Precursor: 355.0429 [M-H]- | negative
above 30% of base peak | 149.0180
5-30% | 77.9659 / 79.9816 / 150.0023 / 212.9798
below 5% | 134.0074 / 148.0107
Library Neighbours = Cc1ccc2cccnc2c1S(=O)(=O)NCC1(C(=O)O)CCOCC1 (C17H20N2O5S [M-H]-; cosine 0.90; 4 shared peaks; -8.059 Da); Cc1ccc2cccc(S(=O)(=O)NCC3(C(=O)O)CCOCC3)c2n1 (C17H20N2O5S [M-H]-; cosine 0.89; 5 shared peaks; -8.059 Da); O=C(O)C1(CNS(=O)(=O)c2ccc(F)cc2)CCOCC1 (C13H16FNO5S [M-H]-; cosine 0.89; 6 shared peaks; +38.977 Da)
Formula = C14H16N2O5S2
Fragments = 212.9798 C7H5N2O2S2-; 134.0074 C7H4NS-; 79.9816 H2NO2S-; 77.9659 NO2S-
Smiles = OC(=O)C1(CNS(=O)(=O)c2cnc3ccsc3c2)CCOCC1
Instrument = Bruker timsTOF Pro 2
Collision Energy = 60 eV
Ccs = 176.8
